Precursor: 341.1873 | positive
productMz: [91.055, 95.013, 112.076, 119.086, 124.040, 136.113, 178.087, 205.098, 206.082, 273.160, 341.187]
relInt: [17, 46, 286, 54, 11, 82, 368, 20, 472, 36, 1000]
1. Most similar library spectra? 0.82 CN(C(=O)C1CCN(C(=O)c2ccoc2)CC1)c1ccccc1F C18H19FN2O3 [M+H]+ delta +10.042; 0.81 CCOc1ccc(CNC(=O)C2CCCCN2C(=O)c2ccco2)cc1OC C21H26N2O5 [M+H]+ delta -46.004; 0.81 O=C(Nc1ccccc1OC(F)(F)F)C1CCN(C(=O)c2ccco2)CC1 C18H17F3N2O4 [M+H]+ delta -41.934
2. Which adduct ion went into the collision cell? [M+H]+
3. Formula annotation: C20H24N2O3
4. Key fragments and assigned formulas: 206.082 C11H12NO3+, 178.087 C10H12NO2+, 112.076 C6H10NO+
5. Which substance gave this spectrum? 1-(furan-2-carbonyl)-N-(2-phenylpropyl)piperidine-4-carboxamide
6. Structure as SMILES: C1CN(C(=O)c2ccco2)CCC1C(=O)NCC(C)c1ccccc1
7. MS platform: Bruker timsTOF Pro 2
8. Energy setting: 20 eV
9. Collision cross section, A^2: 180.2
